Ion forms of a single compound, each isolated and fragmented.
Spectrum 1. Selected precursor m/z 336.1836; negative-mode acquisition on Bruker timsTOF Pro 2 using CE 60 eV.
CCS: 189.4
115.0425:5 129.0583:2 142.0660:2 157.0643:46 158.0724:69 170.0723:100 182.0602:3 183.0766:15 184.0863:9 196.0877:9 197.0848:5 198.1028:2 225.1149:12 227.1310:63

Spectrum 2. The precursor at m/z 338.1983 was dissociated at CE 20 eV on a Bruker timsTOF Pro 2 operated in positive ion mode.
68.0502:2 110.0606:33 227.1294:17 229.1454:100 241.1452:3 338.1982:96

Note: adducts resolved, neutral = 337.1909 from 336.1836 as [M-H]-; 337.1910 from 338.1983 as [M+H]+.
Formula	C19H23N5O
Fragments	from the [M-H]- precursor, 227.1310 C13H15N4-; 225.1149 C13H13N4-; 196.0877 C12H10N3-; 170.0723 C10H8N3-; 158.0724 C9H8N3-
Smiles	Cc1noc(C)c1CN1CCCC(c2n[nH]c(-c3ccccc3)n2)C1
Name	1-[(3,5-dimethyl-1,2-oxazol-4-yl)methyl]-3-(5-phenyl-1H-1,2,4-triazol-3-yl)piperidine
